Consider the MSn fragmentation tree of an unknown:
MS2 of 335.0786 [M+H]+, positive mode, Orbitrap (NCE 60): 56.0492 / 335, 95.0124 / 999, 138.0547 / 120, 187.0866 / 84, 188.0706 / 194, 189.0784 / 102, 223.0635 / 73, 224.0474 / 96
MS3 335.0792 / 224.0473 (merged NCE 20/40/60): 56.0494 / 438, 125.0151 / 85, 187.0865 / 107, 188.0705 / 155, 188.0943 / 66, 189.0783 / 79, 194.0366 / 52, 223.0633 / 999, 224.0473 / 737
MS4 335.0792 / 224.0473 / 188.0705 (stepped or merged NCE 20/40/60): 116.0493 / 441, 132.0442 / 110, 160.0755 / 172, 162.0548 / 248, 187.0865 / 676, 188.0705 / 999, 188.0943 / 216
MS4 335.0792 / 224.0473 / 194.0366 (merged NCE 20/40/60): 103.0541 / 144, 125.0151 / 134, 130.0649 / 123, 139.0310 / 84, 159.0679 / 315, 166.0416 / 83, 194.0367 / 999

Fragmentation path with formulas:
C16H16ClN2O4+, minus C5H5NO2 gives C11H11ClNO2+, minus ClH gives C11H10NO2+
C16H16ClN2O4+, minus C5H5NO2 gives C11H11ClNO2+, minus CH2O gives C10H9ClNO+
Q: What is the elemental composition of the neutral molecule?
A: C16H15ClN2O4
Q: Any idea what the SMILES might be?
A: c12ccc(Cl)cc1CN(CCNC(=O)c1ccoc1)C(=O)CO2
